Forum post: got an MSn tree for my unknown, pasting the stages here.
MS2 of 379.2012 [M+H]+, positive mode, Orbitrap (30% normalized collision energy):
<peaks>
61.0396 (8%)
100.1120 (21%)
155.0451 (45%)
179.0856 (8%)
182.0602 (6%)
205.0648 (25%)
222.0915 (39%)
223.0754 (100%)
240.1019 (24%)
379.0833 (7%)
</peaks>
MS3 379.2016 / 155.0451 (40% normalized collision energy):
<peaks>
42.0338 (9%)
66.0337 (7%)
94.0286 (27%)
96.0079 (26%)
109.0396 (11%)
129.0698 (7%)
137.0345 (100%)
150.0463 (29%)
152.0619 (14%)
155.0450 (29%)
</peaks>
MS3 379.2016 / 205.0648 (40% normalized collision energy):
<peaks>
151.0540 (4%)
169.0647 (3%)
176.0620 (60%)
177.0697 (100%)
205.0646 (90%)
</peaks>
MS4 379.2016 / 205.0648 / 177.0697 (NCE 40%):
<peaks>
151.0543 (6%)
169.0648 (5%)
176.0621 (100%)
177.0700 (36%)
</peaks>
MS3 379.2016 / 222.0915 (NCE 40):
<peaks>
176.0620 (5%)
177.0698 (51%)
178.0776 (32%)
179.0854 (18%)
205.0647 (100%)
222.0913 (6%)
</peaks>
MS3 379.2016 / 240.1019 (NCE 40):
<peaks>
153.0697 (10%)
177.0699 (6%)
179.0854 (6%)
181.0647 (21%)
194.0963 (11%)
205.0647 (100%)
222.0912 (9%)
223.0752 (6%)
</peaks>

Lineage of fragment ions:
C23H27N2O3+, minus C17H20 gives C6H7N2O3+
C23H27N2O3+, minus C8H18N2O2 gives C15H9O+, minus CO gives C14H9+
C23H27N2O3+, minus C8H15NO2 gives C15H12NO+
C23H27N2O3+, minus C8H13NO gives C15H14NO2+
Best-fit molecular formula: C23H26N2O3. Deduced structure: CC1=C(C(=O)OC2CCCCCC2)C(c2cccc3ccccc23)NC(=O)N1.
